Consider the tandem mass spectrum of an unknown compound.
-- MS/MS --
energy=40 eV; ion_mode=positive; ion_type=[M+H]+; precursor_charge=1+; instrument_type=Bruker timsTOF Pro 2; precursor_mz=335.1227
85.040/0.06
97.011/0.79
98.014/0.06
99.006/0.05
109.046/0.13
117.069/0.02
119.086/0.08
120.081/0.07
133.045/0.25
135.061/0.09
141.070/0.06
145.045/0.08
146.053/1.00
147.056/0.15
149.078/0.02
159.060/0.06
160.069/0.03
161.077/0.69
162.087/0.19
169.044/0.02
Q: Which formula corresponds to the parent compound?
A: C17H19FN2O2S
Q: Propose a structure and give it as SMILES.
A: O=C(NCc1ccsc1)NCC1CCOC1c1ccc(F)cc1
